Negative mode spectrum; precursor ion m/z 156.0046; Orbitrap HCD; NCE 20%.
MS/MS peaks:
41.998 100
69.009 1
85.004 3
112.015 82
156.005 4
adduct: [M-H]-
formula: C4H3N3O4
fragments: 112.015 C3H2N3O2-, 41.998 CNO-
neutral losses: CO2 (carbon dioxide) to 112.015
diagnostic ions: 41.998 = cyanate
class: Triazinones
name: Oxonic Acid
smiles: O=c1[nH]c(C(=O)O)nc(=O)[nH]1
